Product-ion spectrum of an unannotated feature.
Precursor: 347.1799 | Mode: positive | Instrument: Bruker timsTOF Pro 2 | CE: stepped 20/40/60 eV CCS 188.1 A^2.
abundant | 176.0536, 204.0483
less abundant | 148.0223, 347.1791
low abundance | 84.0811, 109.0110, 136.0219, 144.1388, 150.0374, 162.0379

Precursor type [M+H]+; M(neutral) = 347.1799 - 1.0073 = 346.1726 Da.
53 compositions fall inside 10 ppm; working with C19H26N2O2S (+3.2 ppm; RDBE 8).
Candidate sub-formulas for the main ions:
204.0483 C11H10NOS+, loss of C8H17NO
176.0536 C10H10NS+, loss of C9H17NO2
162.0379 C9H8NS+, loss of C10H19NO2
148.0223 C8H6NS+, loss of C11H21NO2
With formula C19H26N2O2S, the structure that explains the spectrum is CC(C)OC1CCN(C(=O)CCCc2nc3ccccc3s2)CC1.
